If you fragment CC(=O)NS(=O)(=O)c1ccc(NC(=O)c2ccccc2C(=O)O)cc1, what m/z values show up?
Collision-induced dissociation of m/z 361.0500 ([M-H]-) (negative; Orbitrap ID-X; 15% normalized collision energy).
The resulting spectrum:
large (above 30% of base peak) at m/z 213.0332 [C8H9N2O3S-].
medium (5-30%) at m/z 317.0589 [C15H13N2O4S-], 361.0482 [C16H13N2O6S-].
small (below 5%) at m/z 120.9836 [C2H3NO3S-], 196.0761 [C13H10NO-].
